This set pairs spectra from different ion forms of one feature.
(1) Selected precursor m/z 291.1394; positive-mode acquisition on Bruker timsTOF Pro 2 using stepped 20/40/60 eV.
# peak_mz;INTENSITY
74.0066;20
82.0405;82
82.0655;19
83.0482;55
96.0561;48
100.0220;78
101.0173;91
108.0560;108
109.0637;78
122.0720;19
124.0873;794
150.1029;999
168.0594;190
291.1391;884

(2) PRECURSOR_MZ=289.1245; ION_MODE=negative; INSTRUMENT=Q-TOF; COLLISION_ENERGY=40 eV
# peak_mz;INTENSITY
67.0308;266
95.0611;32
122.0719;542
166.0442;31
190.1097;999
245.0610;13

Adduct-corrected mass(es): 290.1321 from 291.1394 as [M+H]+; 290.1318 from 289.1245 as [M-H]-.
MolecularFormula: C13H18N6S. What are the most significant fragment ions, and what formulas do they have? from the [M+H]+ precursor, 168.0594 C7H10N3S+; 150.1029 C8H12N3+; 124.0873 C6H10N3+; 108.0560 C5H6N3+; 82.0405 C3H4N3+. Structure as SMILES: CC(Nc1nc(C2CC2)ns1)c1nnc2n1CCCC2.
